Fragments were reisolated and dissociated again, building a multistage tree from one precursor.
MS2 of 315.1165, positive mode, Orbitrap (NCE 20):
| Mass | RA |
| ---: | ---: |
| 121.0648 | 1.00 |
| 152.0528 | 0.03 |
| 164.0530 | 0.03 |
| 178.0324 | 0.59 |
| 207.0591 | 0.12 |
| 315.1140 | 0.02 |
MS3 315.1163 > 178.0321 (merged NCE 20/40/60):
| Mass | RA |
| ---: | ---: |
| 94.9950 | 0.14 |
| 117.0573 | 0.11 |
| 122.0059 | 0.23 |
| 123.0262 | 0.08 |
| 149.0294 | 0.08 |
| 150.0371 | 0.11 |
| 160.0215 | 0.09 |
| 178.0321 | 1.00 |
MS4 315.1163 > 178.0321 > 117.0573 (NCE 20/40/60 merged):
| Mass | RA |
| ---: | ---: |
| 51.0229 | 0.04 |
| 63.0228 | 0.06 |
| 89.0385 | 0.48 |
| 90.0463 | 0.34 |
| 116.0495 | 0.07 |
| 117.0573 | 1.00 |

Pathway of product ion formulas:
C17H19N2O2S+ -(C8H11NO)-> C9H8NOS+ -(CHOS)-> C8H7N+
Determine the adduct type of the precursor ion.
[M+H]+
Formula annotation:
C17H18N2O2S
Any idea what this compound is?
4-ETHYL-N-[(2-METHOXYPHENYL)METHYL]-4H-THIENO[3,2-B]PYRROLE-5-CARBOXAMIDE
2D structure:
CCn1c(C(=O)NCc2ccccc2OC)cc2sccc21
